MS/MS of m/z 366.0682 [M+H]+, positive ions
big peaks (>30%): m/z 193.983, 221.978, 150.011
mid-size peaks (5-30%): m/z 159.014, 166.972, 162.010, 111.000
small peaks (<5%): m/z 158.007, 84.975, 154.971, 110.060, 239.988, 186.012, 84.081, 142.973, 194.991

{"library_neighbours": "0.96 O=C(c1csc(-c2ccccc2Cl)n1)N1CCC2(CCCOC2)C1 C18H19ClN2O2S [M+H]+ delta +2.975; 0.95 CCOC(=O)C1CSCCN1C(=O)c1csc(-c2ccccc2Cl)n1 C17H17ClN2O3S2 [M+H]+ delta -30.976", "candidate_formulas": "C16H16ClN3O3S (+2.3 ppm), C16H19Cl2F2NS (+7.1 ppm), C16H13F2N3O3S (-10.0 ppm); 135 CHNOPSFCl formulas within 10 ppm", "formula": "C16H16ClN3O3S", "fragments": "221.978 C10H5ClNOS+, 193.983 C9H5ClNS+, 159.014 C9H5NS+, 158.007 C9H4NS+, 111.000 C6H4Cl+", "smiles": "N1(C(=O)c2csc(-c3cccc(Cl)c3)n2)CCCC(O)(C(N)=O)C1", "instrument": "Bruker timsTOF Pro 2", "collision_energy": "60 eV", "ccs": "178.1"}
